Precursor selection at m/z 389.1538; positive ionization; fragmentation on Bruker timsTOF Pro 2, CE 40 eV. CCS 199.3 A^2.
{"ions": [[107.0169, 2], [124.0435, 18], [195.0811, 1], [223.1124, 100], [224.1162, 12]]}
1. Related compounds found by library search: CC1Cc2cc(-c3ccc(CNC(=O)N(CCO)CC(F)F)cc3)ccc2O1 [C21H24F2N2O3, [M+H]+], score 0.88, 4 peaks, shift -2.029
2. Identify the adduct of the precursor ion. [M+H]+
3. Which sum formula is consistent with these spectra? C20H24N2O4S
4. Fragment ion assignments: 223.1124 C16H15O+, 124.0435 C3H10NO2S+
5. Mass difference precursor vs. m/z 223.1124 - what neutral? C4H10N2O3S
6. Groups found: sulfone, urea, benzene ring
7. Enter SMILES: CC1Cc2cc(-c3ccc(CNC(=O)NCCS(C)(=O)=O)cc3)ccc2O1
